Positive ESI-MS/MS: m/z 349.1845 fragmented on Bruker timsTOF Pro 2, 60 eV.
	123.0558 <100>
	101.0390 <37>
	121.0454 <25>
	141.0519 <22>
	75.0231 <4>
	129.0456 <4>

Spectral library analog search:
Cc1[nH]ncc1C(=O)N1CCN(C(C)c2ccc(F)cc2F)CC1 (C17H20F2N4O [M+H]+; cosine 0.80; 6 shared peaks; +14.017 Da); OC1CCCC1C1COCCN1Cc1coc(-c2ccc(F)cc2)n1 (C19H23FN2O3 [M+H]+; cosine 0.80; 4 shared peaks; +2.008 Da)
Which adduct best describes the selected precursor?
[M+H]+
Monoisotopic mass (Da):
348.1762
Possible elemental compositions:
C10H24ClF3N8 (+2.2 ppm), C17H27ClF2N2O (-2.2 ppm), C18H22F2N4O (+3.0 ppm), C11H25N8O3P (-4.3 ppm); 42 CHNOPSFCl formulas within 10 ppm
What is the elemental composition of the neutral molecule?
C18H22F2N4O
Rings/DBs:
9
Groups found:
amide; tertiary amine; benzene ring; piperazine; pyrazole; aryl fluoride
Write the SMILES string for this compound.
Cc1c(C(=O)N2CCN(C(C)c3ccc(F)cc3F)CC2)cnn1C
